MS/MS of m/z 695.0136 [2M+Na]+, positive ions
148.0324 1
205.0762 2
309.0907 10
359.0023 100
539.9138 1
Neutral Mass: 336.0110
Formula: C14H13BrN2O3
Smiles: CC1CN(C(=O)Cc2ccon2)c2cc(Br)ccc2O1
Name: 1-(6-bromo-2-methyl-3,4-dihydro-2H-1,4-benzoxazin-4-yl)-2-(1,2-oxazol-3-yl)ethan-1-one
Instrument: Bruker timsTOF Pro 2
Collision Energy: stepped 20/40/60 eV
Ccs: 224.5
